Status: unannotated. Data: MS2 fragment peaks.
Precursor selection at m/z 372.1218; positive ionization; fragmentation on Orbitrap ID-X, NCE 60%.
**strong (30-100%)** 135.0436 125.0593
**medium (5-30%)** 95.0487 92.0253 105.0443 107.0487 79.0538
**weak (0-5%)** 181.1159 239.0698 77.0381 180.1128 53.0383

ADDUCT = [M+H]+
FORMULA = C23H17NO4
SMILES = COc1cccc(C(=O)Nc2oc3ccccc3c(=O)c2-c2ccccc2)c1
